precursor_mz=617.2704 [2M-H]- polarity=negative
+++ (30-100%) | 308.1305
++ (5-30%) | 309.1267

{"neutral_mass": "309.1376", "formula": "C16H20FNO4", "rdbe": "7", "instrument": "Bruker timsTOF Pro 2", "collision_energy": "20 eV", "ccs": "245.3"}
